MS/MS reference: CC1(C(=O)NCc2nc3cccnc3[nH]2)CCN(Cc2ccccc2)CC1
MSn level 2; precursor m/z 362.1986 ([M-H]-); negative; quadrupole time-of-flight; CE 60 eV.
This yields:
LARGE, over 30%: 118.041 [C6H4N3-],131.049. MEDIUM, 5 to 30%: 145.053 [C7H5N4-],215.094 [C11H11N4O-],270.137 [C14H16N5O-].
Ion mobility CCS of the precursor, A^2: 197.1
